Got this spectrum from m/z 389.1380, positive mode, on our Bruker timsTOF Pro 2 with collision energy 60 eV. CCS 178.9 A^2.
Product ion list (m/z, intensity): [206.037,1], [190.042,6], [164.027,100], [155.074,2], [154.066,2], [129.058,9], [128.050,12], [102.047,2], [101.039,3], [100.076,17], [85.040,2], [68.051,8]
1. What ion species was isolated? [M+H]+
2. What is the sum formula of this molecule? C19H21ClN4O3
3. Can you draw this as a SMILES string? O(C)C1CC(c2nnc(C)o2)N(C(=O)CCn2ccc3cc(Cl)ccc32)C1
